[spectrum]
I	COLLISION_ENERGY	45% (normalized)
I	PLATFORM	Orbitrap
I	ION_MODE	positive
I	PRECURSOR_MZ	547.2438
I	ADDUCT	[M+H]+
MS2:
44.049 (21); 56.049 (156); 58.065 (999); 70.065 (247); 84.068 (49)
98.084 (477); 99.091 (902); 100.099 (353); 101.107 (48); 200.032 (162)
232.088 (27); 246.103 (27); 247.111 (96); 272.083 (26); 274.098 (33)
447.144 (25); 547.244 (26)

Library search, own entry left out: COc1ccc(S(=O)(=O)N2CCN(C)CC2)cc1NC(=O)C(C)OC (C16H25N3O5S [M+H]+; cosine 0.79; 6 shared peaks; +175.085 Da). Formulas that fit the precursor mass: C30H29F3N6O (+1.9 ppm), C29H40Cl2N4S (+2.7 ppm), C19H35ClF4N10S (-4.8 ppm); 205 CHNOPSFCl formulas within 5 ppm. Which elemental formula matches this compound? C30H29F3N6O. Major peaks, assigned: 200.032 C9H5F3NO+; 100.099 C5H12N2+; 99.091 C5H11N2+; 98.084 C5H10N2+; 84.068 C4H8N2+; 70.065 C4H8N+; 58.065 C3H8N+; 56.049 C3H6N+. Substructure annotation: amide, tertiary amine, benzene ring, piperazine, pyrazole, pyrimidine, trifluoromethyl. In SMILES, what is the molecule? CCc1ccc(C(=O)Nc2cc(CN3CCN(C)CC3)cc(C(F)(F)F)c2)cc1C#Cc1cnc2ccnn2c1.
